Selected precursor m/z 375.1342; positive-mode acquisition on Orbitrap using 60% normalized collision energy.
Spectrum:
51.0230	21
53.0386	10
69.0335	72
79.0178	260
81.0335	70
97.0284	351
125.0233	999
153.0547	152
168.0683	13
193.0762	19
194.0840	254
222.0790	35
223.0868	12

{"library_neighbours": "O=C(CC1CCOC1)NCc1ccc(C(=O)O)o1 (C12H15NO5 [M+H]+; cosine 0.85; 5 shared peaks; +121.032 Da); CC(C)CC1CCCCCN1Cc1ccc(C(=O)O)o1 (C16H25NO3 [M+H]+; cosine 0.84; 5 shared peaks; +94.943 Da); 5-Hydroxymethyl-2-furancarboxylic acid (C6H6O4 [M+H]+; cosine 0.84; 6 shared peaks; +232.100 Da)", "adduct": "[M+H]+", "neutral_mass": "374.1267", "candidate_formulas": "C22H18N2O4 (+0.7 ppm), C23H14N6 (-2.9 ppm), C14H22F4N2O3S (-4.8 ppm); 60 CHNOPSFCl formulas within 5 ppm", "formula": "C22H18N2O4", "smiles": "CCOC(=O)c1ccc(COc2ccc(-c3cnc4ccccc4n3)cc2)o1", "name": "ethyl 5-{[4-(2-quinoxalinyl)phenoxy]methyl}-2-furoate"}
